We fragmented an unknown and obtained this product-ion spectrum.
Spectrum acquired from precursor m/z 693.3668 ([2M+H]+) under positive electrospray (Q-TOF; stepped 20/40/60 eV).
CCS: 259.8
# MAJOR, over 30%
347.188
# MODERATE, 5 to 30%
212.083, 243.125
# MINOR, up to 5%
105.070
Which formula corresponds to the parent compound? C21H22N4O. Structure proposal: CN(CCc1ccccc1)C(=O)c1nc(C2CC2)n(-c2ccccc2)n1.
